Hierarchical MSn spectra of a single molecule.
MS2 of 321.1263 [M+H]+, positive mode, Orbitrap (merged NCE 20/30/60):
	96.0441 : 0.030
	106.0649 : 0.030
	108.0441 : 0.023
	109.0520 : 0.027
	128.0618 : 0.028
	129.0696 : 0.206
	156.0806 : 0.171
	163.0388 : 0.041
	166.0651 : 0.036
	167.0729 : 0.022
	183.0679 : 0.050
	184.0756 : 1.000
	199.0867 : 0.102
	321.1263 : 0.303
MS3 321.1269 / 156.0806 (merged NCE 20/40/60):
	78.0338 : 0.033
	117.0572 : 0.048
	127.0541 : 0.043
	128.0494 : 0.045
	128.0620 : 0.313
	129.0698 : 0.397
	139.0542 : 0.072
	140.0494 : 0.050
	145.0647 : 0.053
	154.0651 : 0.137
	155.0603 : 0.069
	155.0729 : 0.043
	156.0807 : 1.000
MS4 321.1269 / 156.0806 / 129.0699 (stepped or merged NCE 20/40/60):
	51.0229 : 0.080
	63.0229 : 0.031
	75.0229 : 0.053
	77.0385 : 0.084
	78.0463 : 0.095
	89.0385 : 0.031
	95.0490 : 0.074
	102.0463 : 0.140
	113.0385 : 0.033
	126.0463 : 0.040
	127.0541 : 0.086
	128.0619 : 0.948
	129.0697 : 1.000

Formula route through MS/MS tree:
C16H21N2O3S+, minus C5H11NO3S gives C11H10N+, minus CHN gives C10H9+
Formula: C16H20N2O3S
Name: N-METHYL-N-[(2-PHENOXYPYRIDIN-3-YL)METHYL]PROPANE-1-SULFONAMIDE
Smiles: C(CC)S(=O)(=O)N(C)Cc1cccnc1Oc1ccccc1
